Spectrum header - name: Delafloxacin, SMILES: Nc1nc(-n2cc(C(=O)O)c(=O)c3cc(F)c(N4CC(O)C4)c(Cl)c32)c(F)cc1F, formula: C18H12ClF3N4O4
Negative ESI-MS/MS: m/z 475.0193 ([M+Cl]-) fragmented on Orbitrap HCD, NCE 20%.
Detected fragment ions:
439.0416 = 100
403.0654 = 23
383.0605 = 15
339.0688 = 15
293.0134 = 14
